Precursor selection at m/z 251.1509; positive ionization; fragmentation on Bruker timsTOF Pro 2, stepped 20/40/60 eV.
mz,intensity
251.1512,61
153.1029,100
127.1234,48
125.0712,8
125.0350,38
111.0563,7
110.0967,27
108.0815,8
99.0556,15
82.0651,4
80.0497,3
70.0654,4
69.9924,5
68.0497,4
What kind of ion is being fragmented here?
[M+H]+
Determine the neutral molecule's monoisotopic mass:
250.1430
Which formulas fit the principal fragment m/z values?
153.1029 C8H13N2O+; 127.1234 C7H15N2+; 125.0350 C5H5N2O2+
Precursor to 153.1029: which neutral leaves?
C4H6N2O
What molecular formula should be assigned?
C12H18N4O2
What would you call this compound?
1-(1-cyclopropylpyrrolidin-3-yl)-3-(5-methyl-1,2-oxazol-3-yl)urea
Suggested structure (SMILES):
C1C(NC(=O)Nc2cc(C)on2)CCN1C1CC1
